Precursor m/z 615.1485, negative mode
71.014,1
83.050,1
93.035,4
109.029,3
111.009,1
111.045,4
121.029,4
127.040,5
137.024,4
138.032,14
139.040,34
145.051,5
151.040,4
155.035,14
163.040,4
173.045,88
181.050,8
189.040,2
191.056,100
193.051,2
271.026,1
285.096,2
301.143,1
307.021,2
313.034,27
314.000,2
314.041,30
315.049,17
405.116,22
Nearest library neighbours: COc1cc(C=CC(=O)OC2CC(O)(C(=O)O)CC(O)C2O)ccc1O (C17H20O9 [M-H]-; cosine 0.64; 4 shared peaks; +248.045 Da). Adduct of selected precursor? [M+Cl]-. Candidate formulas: C27H32O14 (-0.2 ppm), C25H31ClF5N4O2P (-0.4 ppm), C28H32F3N2O4PS (+3.2 ppm); 381 CHNOPSFCl formulas within 5 ppm. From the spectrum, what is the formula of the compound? C27H32O14. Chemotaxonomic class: Carbohydrates and carbohydrate conjugates. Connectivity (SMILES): O=C(OCC1OC(Oc2ccc(O)cc2COC(=O)C2(O)C(O)CCC(O)C2O)C(O)C(O)C1O)c1ccccc1. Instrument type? Orbitrap ID-X. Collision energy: NCE 30.
